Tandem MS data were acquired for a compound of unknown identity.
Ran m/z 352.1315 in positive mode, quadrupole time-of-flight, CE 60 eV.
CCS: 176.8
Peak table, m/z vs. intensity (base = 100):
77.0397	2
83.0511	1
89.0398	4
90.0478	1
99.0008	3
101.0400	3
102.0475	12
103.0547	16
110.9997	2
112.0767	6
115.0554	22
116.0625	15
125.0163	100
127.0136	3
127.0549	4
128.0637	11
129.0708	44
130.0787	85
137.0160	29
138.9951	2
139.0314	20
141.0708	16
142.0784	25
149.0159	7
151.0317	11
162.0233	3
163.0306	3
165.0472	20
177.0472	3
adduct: [M+H]+
formula: C18H22ClNO4
groups: carboxylic acid, amide, benzene ring, piperidine, aryl chloride
smiles: O=C(O)C1CCN(C(=O)C2(c3cccc(Cl)c3)CCOCC2)CC1
